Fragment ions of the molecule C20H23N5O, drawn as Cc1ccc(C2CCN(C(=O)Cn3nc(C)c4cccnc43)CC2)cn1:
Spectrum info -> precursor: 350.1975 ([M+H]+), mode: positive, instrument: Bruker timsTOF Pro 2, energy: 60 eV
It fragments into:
78.034   51;
91.055   105;
92.050   301;
102.034   105;
105.045   28;
117.058   182;
119.061   230;
120.081   24;
129.045   117;
131.073   27;
134.097   22;
146.072   1000
